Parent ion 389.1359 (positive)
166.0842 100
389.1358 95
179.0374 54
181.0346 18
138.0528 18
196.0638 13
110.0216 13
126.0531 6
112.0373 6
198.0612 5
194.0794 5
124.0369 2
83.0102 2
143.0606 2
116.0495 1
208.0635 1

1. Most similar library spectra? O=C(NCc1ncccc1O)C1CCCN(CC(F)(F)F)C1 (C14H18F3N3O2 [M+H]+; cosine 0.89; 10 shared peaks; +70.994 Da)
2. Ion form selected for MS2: [M+H]+
3. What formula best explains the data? C17H20ClF3N4O
4. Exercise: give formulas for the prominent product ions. 196.0638 C9H11ClN3+; 179.0374 C9H8ClN2+; 166.0842 C7H11F3N+; 138.0528 C5H7F3N+; 110.0216 C3H3F3N+
5. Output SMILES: Cn1c(CNC(=O)C2CCCN(CC(F)(F)F)C2)nc2cccc(Cl)c21
6. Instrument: Bruker timsTOF Pro 2
7. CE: 20/40/60 eV combined
8. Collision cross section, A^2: 183.1
